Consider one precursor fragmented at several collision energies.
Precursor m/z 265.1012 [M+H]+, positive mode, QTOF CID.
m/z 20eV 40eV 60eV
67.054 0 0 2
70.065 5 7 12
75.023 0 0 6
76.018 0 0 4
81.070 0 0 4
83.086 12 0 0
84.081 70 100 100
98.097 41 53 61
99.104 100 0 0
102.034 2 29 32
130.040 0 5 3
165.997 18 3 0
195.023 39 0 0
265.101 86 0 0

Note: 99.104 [C6H13N+] is the top peak at low CE, replaced by 84.081 [C5H10N+] once the energy is high.
FRAGMENTS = 195.023 C8H7N2O2S+; 165.997 C7H4NO2S+; 102.034 C7H4N+; 99.104 C6H13N+; 98.097 C6H12N+; 84.081 C5H10N+; 83.086 C6H11+; 70.065 C4H8N+
FORMULA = C13H16N2O2S
SMILES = C1CCC(C)CN1S(=O)(=O)c1cccc(C#N)c1
